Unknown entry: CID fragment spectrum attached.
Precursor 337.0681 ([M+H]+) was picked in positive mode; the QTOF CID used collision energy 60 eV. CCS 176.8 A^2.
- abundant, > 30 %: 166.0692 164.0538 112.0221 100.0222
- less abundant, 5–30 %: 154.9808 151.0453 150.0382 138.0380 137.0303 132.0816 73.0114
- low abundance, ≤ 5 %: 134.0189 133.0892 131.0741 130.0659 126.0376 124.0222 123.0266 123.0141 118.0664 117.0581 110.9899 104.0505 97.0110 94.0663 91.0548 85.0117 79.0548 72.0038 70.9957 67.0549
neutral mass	336.0602
precursor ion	C15H17N2O3S2+
fragments	166.0692 C9H12NS+, 164.0538 C9H10NS+, 138.0380 C7H8NS+, 112.0221 C5H6NS+, 100.0222 C4H6NS+
formula	C15H16N2O3S2
rdbe	9
groups	carboxylic acid; amide; thiophene; thiazole
smiles	Cc1csc(C2(NC(=O)c3ccc(C(=O)O)s3)CCCC2)n1
